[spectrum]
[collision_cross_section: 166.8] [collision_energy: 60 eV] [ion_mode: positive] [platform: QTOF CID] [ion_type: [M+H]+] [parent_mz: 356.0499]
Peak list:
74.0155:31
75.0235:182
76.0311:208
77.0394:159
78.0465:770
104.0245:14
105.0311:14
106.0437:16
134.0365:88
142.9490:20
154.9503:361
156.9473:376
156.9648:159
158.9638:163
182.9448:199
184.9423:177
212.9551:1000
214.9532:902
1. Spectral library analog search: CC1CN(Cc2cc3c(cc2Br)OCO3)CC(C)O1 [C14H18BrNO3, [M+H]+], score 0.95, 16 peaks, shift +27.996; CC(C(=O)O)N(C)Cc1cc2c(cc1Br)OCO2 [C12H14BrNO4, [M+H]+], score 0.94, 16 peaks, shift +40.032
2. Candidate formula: C15H18BrNO4
3. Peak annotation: 212.9551 C8H6BrO2+, 182.9448 C7H4BrO+, 156.9648 C6H6Br+, 154.9503 C6H4Br+, 78.0465 C6H6+, 77.0394 C6H5+, 76.0311 C6H4+, 75.0235 C6H3+
4. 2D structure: Brc1cc2c(cc1CN1CCOC3CCOCC31)OCO2
